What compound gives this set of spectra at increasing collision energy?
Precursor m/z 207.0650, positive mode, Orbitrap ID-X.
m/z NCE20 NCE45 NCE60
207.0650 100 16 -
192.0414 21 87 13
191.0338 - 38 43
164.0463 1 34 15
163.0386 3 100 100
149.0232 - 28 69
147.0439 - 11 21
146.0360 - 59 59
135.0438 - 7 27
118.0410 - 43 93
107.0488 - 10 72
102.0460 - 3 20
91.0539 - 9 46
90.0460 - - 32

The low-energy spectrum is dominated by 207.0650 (C11H11O4+), the high-energy spectrum by 163.0386 (C9H7O3+).
adduct	[M+H]+
fragments	192.0414 C10H8O4+; 191.0338 C10H7O4+; 164.0463 C9H8O3+; 163.0386 C9H7O3+; 149.0232 C8H5O3+; 147.0439 C9H7O2+; 146.0360 C9H6O2+; 135.0438 C8H7O2+
formula	C11H10O4
class	Coumarins and derivatives
smiles	COc1ccc2ccc(=O)oc2c1OC
name	7,8-Dimethoxycoumarin
main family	Rutaceae
